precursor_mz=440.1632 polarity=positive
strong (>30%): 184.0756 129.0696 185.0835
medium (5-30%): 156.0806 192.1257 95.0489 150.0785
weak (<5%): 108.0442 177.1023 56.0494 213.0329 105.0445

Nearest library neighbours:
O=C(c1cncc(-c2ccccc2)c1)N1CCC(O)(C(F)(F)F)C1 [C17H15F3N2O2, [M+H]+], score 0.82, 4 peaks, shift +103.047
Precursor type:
[M+H]+
Possible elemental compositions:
C23H25N3O4S (-1.5 ppm), C16H30N3O7PS (+3.9 ppm), C15H32ClF2N3O3S2 (+4.0 ppm); 100 CHNOPSFCl formulas within 5 ppm
Proposed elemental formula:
C23H25N3O4S
Major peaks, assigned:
192.1257 C11H16N2O+, 184.0756 C12H10NO+, 156.0806 C11H10N+, 150.0785 C8H10N2O+, 95.0489 C6H7O+
What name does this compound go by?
1-OXO-N-(4-PHENOXYPHENYL)-2-(PROPAN-2-YL)-1H,2H,3H,4H,5H-PYRROLO[1,2-A][1,4]DIAZEPINE-8-SULFONAMIDE
Which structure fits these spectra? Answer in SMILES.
CC(C)N1CCCn2cc(S(=O)(=O)Nc3ccc(Oc4ccccc4)cc3)cc2C1=O
Which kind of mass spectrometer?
Orbitrap ID-X
Collision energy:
NCE 60
